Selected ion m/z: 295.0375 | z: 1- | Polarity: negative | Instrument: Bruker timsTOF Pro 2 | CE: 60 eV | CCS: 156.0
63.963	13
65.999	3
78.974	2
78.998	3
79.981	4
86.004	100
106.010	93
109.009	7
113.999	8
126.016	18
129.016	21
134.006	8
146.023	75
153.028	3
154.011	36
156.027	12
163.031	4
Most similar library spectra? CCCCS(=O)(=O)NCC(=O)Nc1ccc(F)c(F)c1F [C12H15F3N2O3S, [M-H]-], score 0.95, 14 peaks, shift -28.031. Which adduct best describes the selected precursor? [M-H]-. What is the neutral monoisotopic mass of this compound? 296.0442. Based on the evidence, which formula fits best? C10H11F3N2O3S. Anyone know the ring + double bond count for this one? 5. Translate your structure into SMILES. CCS(=O)(=O)NCC(=O)Nc1ccc(F)c(F)c1F.
